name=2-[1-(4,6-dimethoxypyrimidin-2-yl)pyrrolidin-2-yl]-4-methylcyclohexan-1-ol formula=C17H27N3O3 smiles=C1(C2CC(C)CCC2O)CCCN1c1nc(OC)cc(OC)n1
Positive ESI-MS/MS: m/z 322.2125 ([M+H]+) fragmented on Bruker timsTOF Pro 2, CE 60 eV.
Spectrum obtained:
77.0398: 275 <C6H5+>; 79.0554: 245 <C6H7+>; 91.0552: 259 <C7H7+>; 93.0708: 183 <C7H9+>; 95.0865: 143 <C7H11+>; 100.0406: 177; 109.0774: 235; 119.0615: 147; 139.0514: 999 <C6H7N2O2+>; 156.0777: 150 <C6H10N3O2+>; 168.0782: 700 <C7H10N3O2+>; 176.0828: 182 <C9H10N3O+>; 178.0620: 244 <C8H8N3O2+>; 192.0784: 329 <C9H10N3O2+>; 193.0851: 220; 208.1093: 992 <C10H14N3O2+>
